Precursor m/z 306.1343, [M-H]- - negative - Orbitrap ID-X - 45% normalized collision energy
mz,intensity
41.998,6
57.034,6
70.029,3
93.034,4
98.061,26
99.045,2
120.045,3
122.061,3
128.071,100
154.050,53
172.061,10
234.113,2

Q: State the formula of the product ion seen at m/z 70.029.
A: C3H4NO-
Q: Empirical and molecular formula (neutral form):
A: C16H21NO5
Q: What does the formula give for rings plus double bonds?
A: 7
Q: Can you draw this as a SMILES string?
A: c1cccc(CNC(=O)C2CC(C)C(C(=O)O)O2)c1OCC
Q: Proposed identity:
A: rac-(2R,3R,5R)-5-{[(2-ethoxyphenyl)methyl]carbamoyl}-3-methyloxolane-2-carboxylic acid
